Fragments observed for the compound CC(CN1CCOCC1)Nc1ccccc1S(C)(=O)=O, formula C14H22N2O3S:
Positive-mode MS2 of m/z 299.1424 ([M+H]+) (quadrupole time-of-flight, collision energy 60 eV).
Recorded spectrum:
77.039 8
82.066 11
84.081 29
86.060 15
91.054 7
92.050 9
93.058 7
98.060 7
98.097 11
100.075 5
104.050 27
106.066 8
109.010 5
113.084 6
115.055 6
117.058 16
118.065 30
126.092 6
128.108 100
132.081 44
CCS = 162.3
